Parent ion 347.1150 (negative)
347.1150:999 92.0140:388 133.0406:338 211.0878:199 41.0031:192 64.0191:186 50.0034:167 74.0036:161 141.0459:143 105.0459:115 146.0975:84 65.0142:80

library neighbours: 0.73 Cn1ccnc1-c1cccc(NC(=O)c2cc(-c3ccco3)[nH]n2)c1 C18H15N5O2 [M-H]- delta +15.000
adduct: [M-H]-
candidate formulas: C19H16N4O3 (+0.1 ppm), C12H26Cl2N2O5 (+1.1 ppm), C19H24O2S2 (+1.4 ppm), C15H25Cl2F3O (-3.4 ppm); 42 CHNOPSFCl formulas within 5 ppm
formula: C19H16N4O3
fragments: 146.0975 C10H12N-; 141.0459 C9H5N2-; 133.0406 C7H5N2O-; 105.0459 C6H5N2-; 65.0142 C3HN2-; 64.0191 C4H2N-; 50.0034 C3N-
smiles: C(=O)(Nc1cccc(-c2nc(C)c(C)o2)c1)c1cc(-c2ccco2)[nH]n1
instrument: Orbitrap ID-X, MSn scans merged into one pseudo-MS2
collision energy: NCE 20/30/40/45/60 merged
